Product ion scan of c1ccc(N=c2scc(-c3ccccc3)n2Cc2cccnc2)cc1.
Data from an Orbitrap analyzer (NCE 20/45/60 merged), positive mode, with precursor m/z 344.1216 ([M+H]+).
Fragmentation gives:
intense (above 30% of base peak): [251.0637 [C15H11N2S+] 252.0716 [C15H12N2S+] 344.1212 [C21H18N3S+]]
moderate (5-30%): [92.0492 [C6H6N+] 104.0491 149.0291 150.0242]
faint (below 5%): [65.0383 93.0571 [C6H7N+] 134.0182 135.0261 150.0371 195.0916]
